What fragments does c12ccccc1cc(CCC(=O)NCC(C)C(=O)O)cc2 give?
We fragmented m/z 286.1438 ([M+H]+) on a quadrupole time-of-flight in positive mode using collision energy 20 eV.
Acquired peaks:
	86.061: 48 = C4H8NO+
	104.071: 35 = C4H10NO2+
	141.070: 39 = C11H9+
	155.086: 10 = C12H11+
	183.081: 100 = C13H11O+
	212.108: 7 = C14H14NO+
	240.139: 3 = C16H18NO+
	268.134: 55 = C17H18NO2+
CCS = 163.4
